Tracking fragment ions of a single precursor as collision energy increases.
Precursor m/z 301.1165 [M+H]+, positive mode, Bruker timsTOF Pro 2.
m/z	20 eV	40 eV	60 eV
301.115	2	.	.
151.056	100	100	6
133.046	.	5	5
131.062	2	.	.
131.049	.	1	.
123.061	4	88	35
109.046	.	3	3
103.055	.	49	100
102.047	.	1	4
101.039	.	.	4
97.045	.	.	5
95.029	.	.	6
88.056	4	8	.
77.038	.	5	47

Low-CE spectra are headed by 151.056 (C9H8FO+); high-CE spectra are headed by 103.055 (C8H7+).
fragments	151.056 C9H8FO+, 123.061 C8H8F+, 103.055 C8H7+, 77.038 C6H5+
formula	C14H15F3N2O2
smiles	O=C(NC1CC(F)(F)C1)NC1CCOc2ccc(F)cc21
name	3-(3,3-difluorocyclobutyl)-1-(6-fluoro-3,4-dihydro-2H-1-benzopyran-4-yl)urea
